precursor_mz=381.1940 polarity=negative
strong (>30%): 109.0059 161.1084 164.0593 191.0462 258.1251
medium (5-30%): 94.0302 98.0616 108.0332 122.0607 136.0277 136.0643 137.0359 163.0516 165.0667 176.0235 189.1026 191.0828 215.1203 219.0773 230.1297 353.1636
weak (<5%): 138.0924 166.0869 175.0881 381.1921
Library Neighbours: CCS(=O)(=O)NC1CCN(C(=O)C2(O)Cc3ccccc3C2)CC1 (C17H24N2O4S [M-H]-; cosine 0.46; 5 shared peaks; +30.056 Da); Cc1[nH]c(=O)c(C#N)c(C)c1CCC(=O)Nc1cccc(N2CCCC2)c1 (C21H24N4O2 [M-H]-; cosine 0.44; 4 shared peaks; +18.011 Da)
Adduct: [M-H]-
Candidate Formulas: C21H26N4O3 (+2.1 ppm), C13H31ClN8OS (-4.5 ppm), C15H27N8O2P (+4.8 ppm), C18H36ClO4P (-7.1 ppm); 62 CHNOPSFCl formulas within 10 ppm
Formula: C21H26N4O3
Fragments: 164.0593 C8H8N2O2-; 161.1084 C10H13N2-; 109.0059 C4HN2O2-
Name: 2-[(2-cyclobutyl-1,3-oxazol-4-yl)formamido]-N-[3-(pyrrolidin-1-yl)phenyl]propanamide
Smiles: CC(NC(=O)c1coc(C2CCC2)n1)C(=O)Nc1cccc(N2CCCC2)c1
Instrument: Bruker timsTOF Pro 2
Collision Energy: 40 eV
Ccs: 207.7
